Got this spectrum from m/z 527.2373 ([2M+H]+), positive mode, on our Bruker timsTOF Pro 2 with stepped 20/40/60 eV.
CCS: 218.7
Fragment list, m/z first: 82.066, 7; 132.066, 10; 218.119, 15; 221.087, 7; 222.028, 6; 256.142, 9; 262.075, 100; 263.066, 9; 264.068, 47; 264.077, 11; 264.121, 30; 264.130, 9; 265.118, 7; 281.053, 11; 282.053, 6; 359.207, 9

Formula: C14H17NO4
Fragments: 264.121 C14H18NO4+; 218.119 C13H16NO2+; 132.066 C5H10NO3+; 82.066 C5H8N+
Groups: carboxylic acid; amide; benzene ring
Smiles: Cc1ccc(CC(=O)NC2CCOC2C(=O)O)cc1
